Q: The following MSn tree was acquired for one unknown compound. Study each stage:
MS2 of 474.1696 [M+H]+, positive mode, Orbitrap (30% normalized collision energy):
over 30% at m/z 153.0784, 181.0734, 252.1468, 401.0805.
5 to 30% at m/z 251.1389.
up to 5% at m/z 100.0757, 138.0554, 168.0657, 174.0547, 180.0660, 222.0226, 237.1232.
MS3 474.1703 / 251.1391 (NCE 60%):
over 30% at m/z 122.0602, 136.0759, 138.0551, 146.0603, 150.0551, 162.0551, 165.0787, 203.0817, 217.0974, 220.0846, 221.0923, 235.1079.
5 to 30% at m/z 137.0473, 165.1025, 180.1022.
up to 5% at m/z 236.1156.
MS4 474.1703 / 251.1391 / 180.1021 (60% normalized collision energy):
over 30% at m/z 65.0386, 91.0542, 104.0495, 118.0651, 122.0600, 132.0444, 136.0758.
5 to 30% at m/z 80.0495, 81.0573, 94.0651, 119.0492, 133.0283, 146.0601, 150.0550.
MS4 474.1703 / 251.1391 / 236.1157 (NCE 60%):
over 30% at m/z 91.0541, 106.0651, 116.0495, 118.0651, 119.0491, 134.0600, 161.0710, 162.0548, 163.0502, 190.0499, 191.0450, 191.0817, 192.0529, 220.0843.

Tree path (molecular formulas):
C23H28N3O6S+, minus C10H9NO3S gives C13H19N2O3+, minus C3H5NO gives C10H14NO2+
C23H28N3O6S+, minus C10H9NO3S gives C13H19N2O3+, minus CH3 gives C12H16N2O3+
Best-fit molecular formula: C23H27N3O6S
What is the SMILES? c12cc(S(=O)(=O)Nc3cc(C(=O)N(CC)CC)cc(OC)c3OC)ccc1[nH]c(=O)cc2C
